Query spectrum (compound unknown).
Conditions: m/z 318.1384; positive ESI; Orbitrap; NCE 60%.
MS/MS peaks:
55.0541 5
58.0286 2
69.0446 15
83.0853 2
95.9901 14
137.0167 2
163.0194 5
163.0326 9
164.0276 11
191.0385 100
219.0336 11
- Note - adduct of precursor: [M+H]+
- Which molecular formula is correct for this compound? C15H19N5OS
- SMILES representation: O=C(CSc1ccc(-n2cccn2)nn1)NC1CCCCC1
